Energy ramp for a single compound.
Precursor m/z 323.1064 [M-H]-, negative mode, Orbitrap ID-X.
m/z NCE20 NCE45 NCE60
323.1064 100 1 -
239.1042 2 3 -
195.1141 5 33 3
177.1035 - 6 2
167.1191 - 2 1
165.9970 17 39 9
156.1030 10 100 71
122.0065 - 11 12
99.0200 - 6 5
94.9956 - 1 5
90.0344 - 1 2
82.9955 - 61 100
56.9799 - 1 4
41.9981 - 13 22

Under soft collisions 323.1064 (C15H19N2O4S-) leads; under hard collisions 82.9955 (C4H3S-) leads.
Exercise: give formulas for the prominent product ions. 195.1141 C10H15N2O2-, 165.9970 C7H4NO2S-, 156.1030 C8H14NO2-, 122.0065 C6H4NS-, 82.9955 C4H3S-, 41.9981 CNO-
Which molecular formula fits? C15H20N2O4S
Output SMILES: O=C(O)CCC1CCCN(C(=O)CNC(=O)c2cccs2)C1
